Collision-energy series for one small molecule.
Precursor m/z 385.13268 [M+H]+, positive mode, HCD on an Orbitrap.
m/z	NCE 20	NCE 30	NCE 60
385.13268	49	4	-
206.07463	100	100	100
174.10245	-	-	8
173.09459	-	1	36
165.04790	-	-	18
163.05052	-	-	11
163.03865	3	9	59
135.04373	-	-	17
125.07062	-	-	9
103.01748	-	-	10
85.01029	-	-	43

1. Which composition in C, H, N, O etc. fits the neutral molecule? C19H20N4O3S
2. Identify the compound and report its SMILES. COC(=O)c1ccc(C(=O)NCCc2csc(-n3nc(C)cc3C)n2)cc1
